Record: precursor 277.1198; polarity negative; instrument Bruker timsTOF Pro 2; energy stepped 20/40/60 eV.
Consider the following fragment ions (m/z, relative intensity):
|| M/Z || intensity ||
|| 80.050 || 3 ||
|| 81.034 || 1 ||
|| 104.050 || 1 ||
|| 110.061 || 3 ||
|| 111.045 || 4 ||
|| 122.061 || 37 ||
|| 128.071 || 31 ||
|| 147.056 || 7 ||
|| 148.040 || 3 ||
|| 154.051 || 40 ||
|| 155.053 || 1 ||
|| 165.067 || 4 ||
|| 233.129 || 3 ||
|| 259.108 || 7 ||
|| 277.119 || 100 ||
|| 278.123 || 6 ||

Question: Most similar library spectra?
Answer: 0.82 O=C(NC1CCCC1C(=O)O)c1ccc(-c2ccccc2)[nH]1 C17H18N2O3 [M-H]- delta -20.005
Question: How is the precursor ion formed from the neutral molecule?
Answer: [M-H]-
Question: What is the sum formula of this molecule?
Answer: C14H18N2O4
Question: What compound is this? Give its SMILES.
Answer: c1c(C)[nH]c(=O)c(C(=O)NC2CCC(C(=O)O)C2)c1C
